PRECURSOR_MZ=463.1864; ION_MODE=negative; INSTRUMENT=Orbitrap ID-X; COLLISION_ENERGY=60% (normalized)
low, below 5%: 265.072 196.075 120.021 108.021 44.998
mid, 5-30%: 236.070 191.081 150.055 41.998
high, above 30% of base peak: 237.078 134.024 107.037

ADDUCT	[M+HCOO]-
NEUTRAL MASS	418.1893
PRECURSOR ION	C26H27N2O6-
FRAGMENTS	236.070 C15H10NO2-; 150.055 C8H8NO2-; 134.024 C7H4NO2-; 107.037 C6H5NO-; 41.998 CNO-
DIAGNOSTIC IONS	41.998 = cyanate
FORMULA	C25H26N2O4
RDBE	14
GROUPS	amide, methoxy, benzene ring
SMILES	CCOc1ccc(NC(=O)C(Cc2ccccc2)NC(=O)c2ccc(OC)cc2)cc1
